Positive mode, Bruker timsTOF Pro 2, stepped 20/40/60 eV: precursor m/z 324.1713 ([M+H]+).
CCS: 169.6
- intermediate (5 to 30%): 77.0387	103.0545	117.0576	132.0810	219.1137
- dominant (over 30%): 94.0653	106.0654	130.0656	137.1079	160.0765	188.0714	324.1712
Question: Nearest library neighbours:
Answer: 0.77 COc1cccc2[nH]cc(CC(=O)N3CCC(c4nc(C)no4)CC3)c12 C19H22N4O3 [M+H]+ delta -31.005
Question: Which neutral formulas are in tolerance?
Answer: C19H21N3O2 (+2.0 ppm), C11H26ClN7S (-5.8 ppm), C15H27ClFNO3 (-7.2 ppm), C17H20F3N3 (+9.6 ppm); 28 CHNOPSFCl formulas within 10 ppm
Question: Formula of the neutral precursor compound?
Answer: C19H21N3O2
Question: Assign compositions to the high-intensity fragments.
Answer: 219.1137 C12H15N2O2+; 188.0714 C11H10NO2+; 160.0765 C10H10NO+; 137.1079 C8H13N2+; 132.0810 C9H10N+; 130.0656 C9H8N+; 106.0654 C7H8N+; 94.0653 C6H8N+
Question: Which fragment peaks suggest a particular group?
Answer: 130.0656 = indolylmethyl (quinolinium); 77.0387 = phenyl
Question: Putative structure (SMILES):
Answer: c1(CC(=O)N(C)CCc2ccccn2)c[nH]c2cccc(OC)c12
